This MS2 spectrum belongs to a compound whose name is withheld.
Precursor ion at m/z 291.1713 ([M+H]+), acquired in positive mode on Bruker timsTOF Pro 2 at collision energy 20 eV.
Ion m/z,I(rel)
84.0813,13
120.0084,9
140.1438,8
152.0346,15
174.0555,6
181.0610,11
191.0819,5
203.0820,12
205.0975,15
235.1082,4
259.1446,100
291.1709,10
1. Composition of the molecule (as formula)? C16H22N2O3
2. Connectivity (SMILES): COC(=O)c1ccc(C(=O)N(CCC2CC2)CC2CC2)[nH]1
